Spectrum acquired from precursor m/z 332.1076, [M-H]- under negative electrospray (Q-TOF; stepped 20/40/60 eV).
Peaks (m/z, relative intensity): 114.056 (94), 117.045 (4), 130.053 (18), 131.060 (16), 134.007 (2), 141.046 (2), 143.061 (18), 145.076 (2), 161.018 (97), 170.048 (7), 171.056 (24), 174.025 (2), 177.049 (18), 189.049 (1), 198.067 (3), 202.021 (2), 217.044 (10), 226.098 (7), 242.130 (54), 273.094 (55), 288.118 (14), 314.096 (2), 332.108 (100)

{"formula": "C16H19N3O3S", "groups": "carboxylic acid, amide, thioether, benzene ring, pyrrolidine, imidazole", "smiles": "CSCc1nc2ccccc2n1CC(=O)N1CCCC1C(=O)O"}
